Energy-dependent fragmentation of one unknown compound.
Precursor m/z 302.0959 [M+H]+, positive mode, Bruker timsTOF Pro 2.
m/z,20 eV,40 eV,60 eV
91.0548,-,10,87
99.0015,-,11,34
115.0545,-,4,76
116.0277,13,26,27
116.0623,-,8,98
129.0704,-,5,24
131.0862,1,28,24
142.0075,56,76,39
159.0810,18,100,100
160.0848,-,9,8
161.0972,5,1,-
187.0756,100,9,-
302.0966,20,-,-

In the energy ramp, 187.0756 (C12H11O2+) starts as the base peak and 159.0810 (C11H11O+) ends as it.
Question: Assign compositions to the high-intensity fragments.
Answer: 187.0756 C12H11O2+; 159.0810 C11H11O+; 142.0075 C4H4N3OS+; 131.0862 C10H11+; 129.0704 C10H9+; 116.0623 C9H8+; 116.0277 C3H6N3S+; 115.0545 C9H7+
Question: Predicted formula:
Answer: C15H15N3O2S
Question: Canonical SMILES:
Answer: Cc1cc(C)c2c(CC(=O)Nc3nnc(C)s3)coc2c1
